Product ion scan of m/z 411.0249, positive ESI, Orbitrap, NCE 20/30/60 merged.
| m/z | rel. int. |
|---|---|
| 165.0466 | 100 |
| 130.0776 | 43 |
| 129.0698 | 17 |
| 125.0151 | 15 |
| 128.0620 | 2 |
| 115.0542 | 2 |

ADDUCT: [M+H]+
FORMULA: C19H17Cl3N2S
FRAGMENTS: 165.0466 C10H10Cl+, 130.0776 C10H10+, 129.0698 C10H9+, 125.0151 C7H6Cl+
CLASS: Benzene and substituted derivatives / Phenylbutylamines
GROUPS: thioether; benzene ring; imidazole; aryl chloride
SMILES: Clc1ccc(CCC(Cn2ccnc2)Sc2c(Cl)cccc2Cl)cc1
NAME: Butoconazole
